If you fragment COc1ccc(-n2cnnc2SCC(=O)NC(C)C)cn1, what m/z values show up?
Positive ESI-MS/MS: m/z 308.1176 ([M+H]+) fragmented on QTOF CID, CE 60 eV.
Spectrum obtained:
major [30-100%]: [167.0281	152.0051	207.0334 [C8H7N4OS+]]
moderate [5-30%]: [124.0097	135.0020	150.0665	108.0453 [C6H6NO+]	112.0217 [C5H6NS+]	135.0435	90.0014 [C2H4NOS+]	179.0390 [C7H7N4S+]	169.0250	135.0561	180.0231 [C7H6N3OS+]	107.0488	148.0523	177.0783 [C8H9N4O+]]
minor [0-5%]: [154.0021	93.0215	122.0720]
CCS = 174.6
